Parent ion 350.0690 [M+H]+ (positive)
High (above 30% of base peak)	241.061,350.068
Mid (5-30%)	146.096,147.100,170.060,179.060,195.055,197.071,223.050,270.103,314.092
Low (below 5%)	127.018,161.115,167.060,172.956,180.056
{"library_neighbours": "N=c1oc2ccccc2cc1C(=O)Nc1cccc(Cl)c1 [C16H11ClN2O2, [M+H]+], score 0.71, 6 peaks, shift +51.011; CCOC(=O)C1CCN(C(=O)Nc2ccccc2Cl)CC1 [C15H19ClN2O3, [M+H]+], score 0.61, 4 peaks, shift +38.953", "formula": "C19H12ClN3O2", "fragments": "314.092 C19H12N3O2+; 223.050 C13H7N2O2+; 197.071 C12H9N2O+; 195.055 C12H7N2O+; 179.060 C12H7N2+", "groups": "carboxylic acid; aniline nitrogen; benzene ring; pyridine; aryl chloride", "smiles": "O=C(O)c1ccc2c(c1)nc(Nc1cccc(Cl)c1)c1ccncc12", "name": "Silmitasertib", "instrument": "Orbitrap ID-X", "collision_energy": "merged NCE 20/60"}
